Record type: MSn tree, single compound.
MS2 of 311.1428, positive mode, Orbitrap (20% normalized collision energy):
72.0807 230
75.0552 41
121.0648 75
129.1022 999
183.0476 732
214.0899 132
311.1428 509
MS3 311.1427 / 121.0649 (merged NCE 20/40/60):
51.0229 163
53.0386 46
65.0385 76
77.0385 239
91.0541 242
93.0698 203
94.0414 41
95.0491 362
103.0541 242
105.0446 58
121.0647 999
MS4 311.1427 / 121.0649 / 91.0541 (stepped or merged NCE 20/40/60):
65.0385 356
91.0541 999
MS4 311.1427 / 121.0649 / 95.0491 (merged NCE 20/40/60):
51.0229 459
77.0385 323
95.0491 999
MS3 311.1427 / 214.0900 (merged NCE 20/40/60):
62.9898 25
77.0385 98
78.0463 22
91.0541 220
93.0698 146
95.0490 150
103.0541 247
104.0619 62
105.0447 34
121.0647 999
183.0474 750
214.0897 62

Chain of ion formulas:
C15H23N2O3S+, minus C5H7NO gives C10H16NO2S+
1. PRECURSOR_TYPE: [M+H]+
2. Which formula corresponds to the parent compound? C15H22N2O3S
3. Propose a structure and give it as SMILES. CC(c1ccc(S(C)(=O)=O)cc1)N(C)C(=O)NC1CCC1
